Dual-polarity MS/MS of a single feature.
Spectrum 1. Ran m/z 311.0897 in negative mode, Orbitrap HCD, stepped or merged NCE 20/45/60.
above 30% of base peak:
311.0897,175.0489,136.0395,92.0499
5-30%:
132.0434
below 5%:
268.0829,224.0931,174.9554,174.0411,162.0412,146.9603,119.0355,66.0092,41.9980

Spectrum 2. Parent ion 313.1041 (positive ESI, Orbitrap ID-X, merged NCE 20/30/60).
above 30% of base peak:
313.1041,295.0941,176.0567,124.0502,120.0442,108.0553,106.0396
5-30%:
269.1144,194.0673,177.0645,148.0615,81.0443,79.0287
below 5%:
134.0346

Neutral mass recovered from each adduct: 312.0970 from 311.0897 as [M-H]-, 312.0968 from 313.1041 as [M+H]+.
Identify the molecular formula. C14H12N6O3. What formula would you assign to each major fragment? from the [M-H]- precursor, 268.0829 C13H10N5O2-; 175.0489 C7H5N5O-; 136.0395 C7H6NO2-; 132.0434 C6H4N4-; 92.0499 C6H6N-. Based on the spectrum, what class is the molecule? Organoheterocyclic compounds > Pteridines and derivatives. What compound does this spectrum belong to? 4-[(2-amino-4-hydroxypteridin-6-yl)methylamino]benzoic acid. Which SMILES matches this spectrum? Nc1nc(=O)c2nc(CNc3ccc(C(=O)O)cc3)cnc2[nH]1.
